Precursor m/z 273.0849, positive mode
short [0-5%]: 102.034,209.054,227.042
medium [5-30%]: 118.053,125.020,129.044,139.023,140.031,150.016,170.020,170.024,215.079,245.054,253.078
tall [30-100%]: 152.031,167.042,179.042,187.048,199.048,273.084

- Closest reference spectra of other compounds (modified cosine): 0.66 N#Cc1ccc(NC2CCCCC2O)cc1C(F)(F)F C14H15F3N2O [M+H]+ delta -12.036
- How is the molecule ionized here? [M+H]+
- Elemental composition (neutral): C12H11F3N2O2
- Which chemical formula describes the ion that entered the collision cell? C12H12F3N2O2+
- What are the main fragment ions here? 199.048 C9H6F3N2+; 187.048 C8H6F3N2+; 152.031 C8H4F2N+
- Predicted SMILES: CCOCC(=O)Nc1ccc(C#N)c(C(F)(F)F)c1
- Instrument: Bruker timsTOF Pro 2
- Which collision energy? stepped 20/40/60 eV
- Collision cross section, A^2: 163.1
